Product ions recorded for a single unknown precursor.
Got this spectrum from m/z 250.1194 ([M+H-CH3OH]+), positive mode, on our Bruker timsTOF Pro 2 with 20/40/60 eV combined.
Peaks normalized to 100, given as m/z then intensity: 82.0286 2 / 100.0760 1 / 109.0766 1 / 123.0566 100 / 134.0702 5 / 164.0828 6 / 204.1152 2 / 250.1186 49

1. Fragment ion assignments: 164.0828 C8H10N3O+; 134.0702 C7H8N3+; 123.0566 C6H7N2O+
2. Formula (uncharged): C13H19N3O4
3. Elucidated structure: COCC1(C(=O)O)CCCN1C(=O)c1cn(C)nc1C
